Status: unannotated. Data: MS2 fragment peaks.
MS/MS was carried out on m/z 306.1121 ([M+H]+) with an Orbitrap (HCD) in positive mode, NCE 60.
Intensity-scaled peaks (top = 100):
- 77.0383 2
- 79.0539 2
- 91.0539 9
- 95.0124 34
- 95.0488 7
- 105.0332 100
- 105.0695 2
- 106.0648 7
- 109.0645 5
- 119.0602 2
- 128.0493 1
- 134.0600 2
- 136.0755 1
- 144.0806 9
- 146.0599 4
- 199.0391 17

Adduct [M+H]+ -> M = 306.1121 - 1.0073 = 305.1048 Da
Considering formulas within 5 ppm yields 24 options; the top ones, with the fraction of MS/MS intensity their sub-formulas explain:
C9H13F2N7O3 +0.1 ppm, 99%
C19H15NO3 -1.2 ppm, 99%
C10H17FN5O3P -1.6 ppm, 99%
C11H17ClFN5O2 -2.2 ppm, 93%
C16H16FNO4 -5.0 ppm, 99%
Tied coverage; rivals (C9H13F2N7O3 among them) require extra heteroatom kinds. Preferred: C19H15NO3, -1.2 ppm, RDBE 13.
The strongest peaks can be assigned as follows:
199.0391 C12H7O3+, loss of C7H9N
144.0806 C10H10N+, loss of C9H6O3
106.0648 C7H8N+, loss of C12H8O3
105.0332 C7H5O+, loss of C12H11NO2; benzoyl
95.0124 C5H3O2+, loss of C14H13NO
91.0539 C7H7+, loss of C12H9NO3
What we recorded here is 5-benzoyl-N-(3-methylphenyl)-2-furamide, with formula C19H15NO3 and SMILES Cc1cccc(NC(=O)c2ccc(C(=O)c3ccccc3)o2)c1.
